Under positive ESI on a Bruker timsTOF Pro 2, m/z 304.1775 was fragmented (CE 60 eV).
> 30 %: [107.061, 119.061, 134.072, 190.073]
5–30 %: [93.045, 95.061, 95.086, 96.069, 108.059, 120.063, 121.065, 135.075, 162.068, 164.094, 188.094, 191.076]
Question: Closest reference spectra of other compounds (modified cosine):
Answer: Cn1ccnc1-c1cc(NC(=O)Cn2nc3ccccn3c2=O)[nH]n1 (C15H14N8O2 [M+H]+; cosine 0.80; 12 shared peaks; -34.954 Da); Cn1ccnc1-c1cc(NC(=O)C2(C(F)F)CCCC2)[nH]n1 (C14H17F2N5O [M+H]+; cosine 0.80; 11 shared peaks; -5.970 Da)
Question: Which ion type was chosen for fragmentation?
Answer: [M+H]+
Question: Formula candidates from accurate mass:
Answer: C15H21N5O2 (+2.3 ppm), C15H29NOS2 (+3.8 ppm), C10H21F4N5O (+6.6 ppm), C14H25NO6 (+6.7 ppm); 14 CHNOPSFCl formulas within 10 ppm
Question: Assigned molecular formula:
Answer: C15H21N5O2
Question: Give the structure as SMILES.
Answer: Cn1ccnc1-c1cc(NC(=O)CC2(O)CCCCC2)[nH]n1
